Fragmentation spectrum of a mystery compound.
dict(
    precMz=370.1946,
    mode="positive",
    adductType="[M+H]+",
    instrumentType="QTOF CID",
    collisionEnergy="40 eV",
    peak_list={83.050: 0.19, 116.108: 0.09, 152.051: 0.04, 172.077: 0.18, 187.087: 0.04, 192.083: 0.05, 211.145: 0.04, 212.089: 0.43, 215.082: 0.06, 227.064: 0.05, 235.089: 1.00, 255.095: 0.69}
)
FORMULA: C18H25F2N3O3
SMILES: CN(CC1CCOC1)C(=O)NC1CCN(c2ccccc2OC(F)F)C1
